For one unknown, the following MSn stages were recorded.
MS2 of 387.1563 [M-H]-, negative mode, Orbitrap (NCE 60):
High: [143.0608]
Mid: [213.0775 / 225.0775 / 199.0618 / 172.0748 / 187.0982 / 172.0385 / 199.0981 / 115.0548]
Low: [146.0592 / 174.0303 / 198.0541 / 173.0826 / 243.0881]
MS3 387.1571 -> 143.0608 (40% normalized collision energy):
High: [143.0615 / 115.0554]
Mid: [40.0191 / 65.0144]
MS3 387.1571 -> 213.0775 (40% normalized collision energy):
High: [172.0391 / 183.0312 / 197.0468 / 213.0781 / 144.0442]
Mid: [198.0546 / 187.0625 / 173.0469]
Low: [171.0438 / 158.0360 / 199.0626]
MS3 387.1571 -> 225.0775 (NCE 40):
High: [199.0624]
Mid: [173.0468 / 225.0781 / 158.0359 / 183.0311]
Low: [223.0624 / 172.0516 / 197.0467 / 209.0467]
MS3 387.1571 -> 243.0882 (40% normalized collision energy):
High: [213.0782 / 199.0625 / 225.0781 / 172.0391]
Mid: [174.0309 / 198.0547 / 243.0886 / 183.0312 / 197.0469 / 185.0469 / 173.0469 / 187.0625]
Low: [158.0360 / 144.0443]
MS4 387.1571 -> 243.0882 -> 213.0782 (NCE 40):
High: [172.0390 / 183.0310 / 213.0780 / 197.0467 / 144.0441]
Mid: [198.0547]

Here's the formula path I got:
C21H19N6O2- -(C12H12N4O2)-> C9H7N2-
C21H19N6O2- -(C10H10N2O)-> C11H9N4O-
C21H19N6O2- -(C9H10N2O)-> C12H9N4O-
C21H19N6O2- -(C9H8N2)-> C12H11N4O2- -(CH2O)-> C11H9N4O-
Formula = C21H20N6O2
Smiles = O=C(Nc1ccc2nc(N3CCOCC3)[nH]c2c1)c1cn[nH]c1-c1ccccc1
Name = N-[2-(morpholin-4-yl)-1H-1,3-benzodiazol-5-yl]-3-phenyl-1H-pyrazole-4-carboxamide
